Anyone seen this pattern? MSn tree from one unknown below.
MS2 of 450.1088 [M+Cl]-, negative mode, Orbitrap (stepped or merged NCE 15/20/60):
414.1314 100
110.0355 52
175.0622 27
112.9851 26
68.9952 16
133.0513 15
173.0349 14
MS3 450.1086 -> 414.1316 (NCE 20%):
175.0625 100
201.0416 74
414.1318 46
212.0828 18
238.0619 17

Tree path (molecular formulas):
C21H17ClN7O3- -(ClH)-> C21H16N7O3-
{"formula": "C21H17N7O3", "smiles": "Cc1c(C(=O)Nc2cccc(C(=O)Nc3ccncc3)c2)cnn1-c1ccc(=O)[nH]n1"}
